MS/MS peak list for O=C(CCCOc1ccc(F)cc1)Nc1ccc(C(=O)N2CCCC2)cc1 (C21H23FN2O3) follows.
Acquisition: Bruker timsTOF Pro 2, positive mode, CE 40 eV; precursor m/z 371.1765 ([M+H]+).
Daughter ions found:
large (above 30% of base peak): 120.045 [C7H6NO+] | medium (5-30%): 98.061 [C5H8NO+], 161.108, 191.118 [C11H15N2O+], 217.098 [C12H13N2O2+], 231.113 [C13H15N2O2+], 259.145, 300.104 [C17H15FNO3+]
